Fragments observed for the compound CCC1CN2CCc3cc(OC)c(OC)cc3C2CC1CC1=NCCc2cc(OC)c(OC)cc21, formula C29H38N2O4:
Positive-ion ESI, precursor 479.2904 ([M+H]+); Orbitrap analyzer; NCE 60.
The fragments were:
165.0912 11
190.0865 10
192.1021 15
205.1100 14
228.1021 7
228.1388 7
242.1178 26
243.1253 9
256.1333 31
257.1413 19
272.1646 100
274.1804 23
